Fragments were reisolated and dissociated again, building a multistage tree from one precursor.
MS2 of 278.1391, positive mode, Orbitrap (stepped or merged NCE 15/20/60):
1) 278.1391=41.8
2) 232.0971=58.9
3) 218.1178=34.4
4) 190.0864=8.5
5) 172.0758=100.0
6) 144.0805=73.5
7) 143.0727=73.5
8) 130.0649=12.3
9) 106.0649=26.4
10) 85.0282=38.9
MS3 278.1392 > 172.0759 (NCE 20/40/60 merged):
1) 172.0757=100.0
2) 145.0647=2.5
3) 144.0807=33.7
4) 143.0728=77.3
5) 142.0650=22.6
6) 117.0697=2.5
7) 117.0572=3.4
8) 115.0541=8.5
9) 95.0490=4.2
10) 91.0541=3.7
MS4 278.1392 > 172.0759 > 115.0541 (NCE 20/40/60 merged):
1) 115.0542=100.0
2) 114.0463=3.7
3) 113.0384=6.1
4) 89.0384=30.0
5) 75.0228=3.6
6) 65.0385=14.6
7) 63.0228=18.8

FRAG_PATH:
C15H20NO4+ -(C4H10O3)-> C11H10NO+ -(C2H3NO)-> C9H7+
What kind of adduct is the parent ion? [M+H]+
Which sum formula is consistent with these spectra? C15H19NO4
Structure, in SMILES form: CCOC1CC1C(=O)Nc1ccc(CCC(=O)O)cc1
